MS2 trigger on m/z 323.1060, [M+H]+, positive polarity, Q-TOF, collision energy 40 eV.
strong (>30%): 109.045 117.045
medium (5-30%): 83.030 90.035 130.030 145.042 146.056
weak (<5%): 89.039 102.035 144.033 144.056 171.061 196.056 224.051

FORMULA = C16H11FN6O
GROUPS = benzene ring, aryl fluoride
SMILES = c1cc(Cc2noc(-c3cccc(-n4cnnn4)c3)n2)ccc1F
NAME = 1-(3-{3-[(4-fluorophenyl)methyl]-1,2,4-oxadiazol-5-yl}phenyl)-1H-1,2,3,4-tetrazole
